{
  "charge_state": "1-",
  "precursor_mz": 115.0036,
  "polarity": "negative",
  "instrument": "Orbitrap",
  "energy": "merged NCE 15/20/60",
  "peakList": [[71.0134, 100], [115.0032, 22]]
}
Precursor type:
[M-H]-
Mass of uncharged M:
116.0110
Possible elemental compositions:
C4H4O4 (-0.7 ppm)
Which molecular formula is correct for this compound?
C4H4O4
Assign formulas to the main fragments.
71.0134 C3H3O2-
Which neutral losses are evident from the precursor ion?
CO2 (carbon dioxide) to 71.0134
Which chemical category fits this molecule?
Dicarboxylic acids and derivatives
Biosynthetic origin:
Fatty acids > Fatty Acids and Conjugates > Dicarboxylic acids
Compound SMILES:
O=C(O)C=CC(=O)O
Occurrence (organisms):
Arabidopsis thaliana, Caenorhabditis elegans, Vicia faba and 10 more
